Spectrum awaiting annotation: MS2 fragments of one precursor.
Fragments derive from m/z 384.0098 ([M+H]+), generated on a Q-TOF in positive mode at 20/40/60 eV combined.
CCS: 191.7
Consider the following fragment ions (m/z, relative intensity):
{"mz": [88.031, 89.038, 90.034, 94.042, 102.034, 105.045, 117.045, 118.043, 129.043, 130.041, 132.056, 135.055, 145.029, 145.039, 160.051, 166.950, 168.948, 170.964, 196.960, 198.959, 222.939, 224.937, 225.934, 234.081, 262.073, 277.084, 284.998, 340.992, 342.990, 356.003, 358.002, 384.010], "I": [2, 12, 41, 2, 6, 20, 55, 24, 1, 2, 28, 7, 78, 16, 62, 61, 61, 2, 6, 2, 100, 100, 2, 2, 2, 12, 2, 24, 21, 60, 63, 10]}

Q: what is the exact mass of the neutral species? 383.0018
Formula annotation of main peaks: 222.939 C9H4BrO2+; 166.950 C7H4Br+; 145.029 C9H5O2+; 118.043 C8H6O+; 90.034 C6H4N+
Can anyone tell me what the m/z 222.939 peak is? C9H4BrO2+
If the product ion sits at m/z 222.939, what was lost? C7H7N5
Formula: C16H10BrN5O2
Tentative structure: O=C(Nc1cccc(-c2nnn[nH]2)c1)c1cc2cc(Br)ccc2o1
Chemical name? 5-bromo-N-[3-(1H-1,2,3,4-tetrazol-5-yl)phenyl]-1-benzofuran-2-carboxamide
